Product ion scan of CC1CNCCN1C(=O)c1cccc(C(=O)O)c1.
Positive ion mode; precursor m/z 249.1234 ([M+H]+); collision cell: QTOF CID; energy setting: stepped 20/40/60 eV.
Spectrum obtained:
78.0471 18
107.0615 22
149.0225 100
164.0486 21
179.1282 24
205.1103 34
249.1261 31
Collision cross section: 158.5
